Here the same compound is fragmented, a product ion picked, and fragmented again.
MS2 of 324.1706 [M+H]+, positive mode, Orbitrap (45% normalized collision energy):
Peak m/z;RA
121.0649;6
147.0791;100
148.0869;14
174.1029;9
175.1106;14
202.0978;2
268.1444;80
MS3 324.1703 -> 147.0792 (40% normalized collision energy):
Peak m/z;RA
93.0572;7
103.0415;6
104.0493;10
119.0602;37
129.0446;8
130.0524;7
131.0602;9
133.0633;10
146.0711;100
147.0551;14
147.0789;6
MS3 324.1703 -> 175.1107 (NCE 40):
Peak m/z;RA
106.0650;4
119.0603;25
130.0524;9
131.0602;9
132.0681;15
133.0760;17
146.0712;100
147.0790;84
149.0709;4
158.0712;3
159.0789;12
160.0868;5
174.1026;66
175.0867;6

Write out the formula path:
C19H22N3O2+ -(C11H13O2)-> C8H9N3+
What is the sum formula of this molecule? C19H21N3O2
Top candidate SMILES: CCC(=O)N=c1n(C)c2ccccc2n1CCOc1ccccc1
Name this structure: N-[1-methyl-3-(2-phenoxyethyl)-1,3-dihydro-2H-benzimidazol-2-ylidene]propanamide
